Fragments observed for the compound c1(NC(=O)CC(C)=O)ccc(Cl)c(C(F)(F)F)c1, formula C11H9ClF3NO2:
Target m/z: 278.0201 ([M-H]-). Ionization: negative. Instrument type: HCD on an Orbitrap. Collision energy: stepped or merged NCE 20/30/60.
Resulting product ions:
M/Z	norm. int.
83.0134	100
193.9985	71
278.0195	14
57.0341	12
41.0029	5
